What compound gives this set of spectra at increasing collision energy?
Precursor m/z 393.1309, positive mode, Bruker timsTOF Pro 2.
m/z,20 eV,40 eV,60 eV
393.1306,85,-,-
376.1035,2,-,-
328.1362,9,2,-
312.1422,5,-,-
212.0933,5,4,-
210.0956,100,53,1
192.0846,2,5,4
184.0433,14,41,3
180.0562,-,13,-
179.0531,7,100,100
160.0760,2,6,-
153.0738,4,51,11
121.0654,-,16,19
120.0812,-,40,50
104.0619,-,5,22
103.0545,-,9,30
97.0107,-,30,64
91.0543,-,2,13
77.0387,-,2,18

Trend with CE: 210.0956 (C11H16NOS+) dominant early, 179.0531 (C10H11OS+) dominant late.
How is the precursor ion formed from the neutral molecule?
[M+H]+
Which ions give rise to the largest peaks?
210.0956 C11H16NOS+; 184.0433 C8H10NO2S+; 179.0531 C10H11OS+; 153.0738 C9H13S+; 104.0619 C8H8+; 103.0545 C8H7+; 97.0107 C5H5S+; 91.0543 C7H7+
Composition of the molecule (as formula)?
C19H24N2O3S2
Structure, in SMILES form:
CC(c1ccc(S(N)(=O)=O)cc1)N(C)C(=O)c1cc2c(s1)CCCCC2
